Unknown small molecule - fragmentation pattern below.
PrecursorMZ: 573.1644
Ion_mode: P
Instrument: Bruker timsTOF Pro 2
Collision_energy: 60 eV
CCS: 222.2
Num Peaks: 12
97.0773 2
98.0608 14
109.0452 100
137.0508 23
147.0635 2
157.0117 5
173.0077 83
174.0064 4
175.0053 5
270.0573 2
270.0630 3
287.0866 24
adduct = [2M+H]+
formula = C12H15FN2O3S
smiles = Cc1cc(S(=O)(=O)NC2CCC(=O)NC2)ccc1F
